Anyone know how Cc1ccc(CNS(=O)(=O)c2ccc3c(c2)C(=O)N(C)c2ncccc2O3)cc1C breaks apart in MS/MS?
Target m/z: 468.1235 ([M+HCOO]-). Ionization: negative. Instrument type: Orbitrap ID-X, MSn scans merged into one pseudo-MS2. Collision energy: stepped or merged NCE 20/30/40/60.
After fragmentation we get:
41.0031	6 C2HO-
63.9622	27 O2S-
64.9700	63 HO2S-
132.0331	3 C7H4N2O-
147.0563	34
198.0670	7
199.0877	4 C12H11N2O-
210.0436	3
212.0593	3
215.0287	3 C11H7N2OS-
224.0592	5
225.0670	46 C13H9N2O2-
239.0701	12
289.0288	12 C13H9N2O4S-
422.1180	100 C22H20N3O4S-
